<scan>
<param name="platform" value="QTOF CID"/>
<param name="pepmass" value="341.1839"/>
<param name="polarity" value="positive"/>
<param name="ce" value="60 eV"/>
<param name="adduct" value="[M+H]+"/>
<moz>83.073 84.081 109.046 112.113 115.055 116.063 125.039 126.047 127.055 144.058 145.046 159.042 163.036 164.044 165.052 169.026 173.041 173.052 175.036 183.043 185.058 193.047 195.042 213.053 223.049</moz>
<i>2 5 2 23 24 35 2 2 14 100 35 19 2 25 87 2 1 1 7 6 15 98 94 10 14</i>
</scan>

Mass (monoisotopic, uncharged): 340.1762. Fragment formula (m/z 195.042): C11H6F3+. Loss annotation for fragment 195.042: C7H18N2O. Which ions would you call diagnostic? 84.081 = tetrahydropyridinium (piperidine type). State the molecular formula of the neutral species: C18H23F3N2O. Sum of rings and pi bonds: 7. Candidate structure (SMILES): CC(N)C1CCCN(C(=O)C2CC2c2cccc(C(F)(F)F)c2)C1. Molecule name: 1-(1-{2-[3-(trifluoromethyl)phenyl]cyclopropanecarbonyl}piperidin-3-yl)ethan-1-amine.
